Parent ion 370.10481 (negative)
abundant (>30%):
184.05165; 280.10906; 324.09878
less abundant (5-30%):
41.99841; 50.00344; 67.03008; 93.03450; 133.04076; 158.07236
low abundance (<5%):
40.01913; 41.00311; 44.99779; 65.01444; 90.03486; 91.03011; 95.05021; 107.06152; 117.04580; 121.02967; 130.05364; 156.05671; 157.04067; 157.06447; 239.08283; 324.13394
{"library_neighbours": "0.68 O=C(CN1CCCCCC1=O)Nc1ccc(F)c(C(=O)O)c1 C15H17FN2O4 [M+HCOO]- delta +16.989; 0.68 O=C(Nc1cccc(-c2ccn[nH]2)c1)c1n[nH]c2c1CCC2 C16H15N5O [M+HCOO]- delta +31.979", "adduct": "[M+HCOO]-", "candidate_formulas": "C17H15N3O4 (+1.1 ppm), C11H21Cl2N5O2 (-1.9 ppm), C14H19ClF3NO2 (+3.0 ppm), C13H22F2NO2PS (-3.3 ppm); 25 CHNOPSFCl formulas within 5 ppm", "formula": "C17H15N3O4", "fragments": "324.09878 C17H14N3O4-, 280.10906 C16H14N3O2-, 184.05165 C10H6N3O-", "diagnostic_ions": "41.99841 = cyanate", "smiles": "c1(C)ccc(CC(=O)Nc2cccc(-n3ccc(C(=O)O)n3)c2)o1", "instrument": "Orbitrap ID-X, MSn scans merged into one pseudo-MS2", "collision_energy": "stepped or merged NCE 15/20/40/60"}
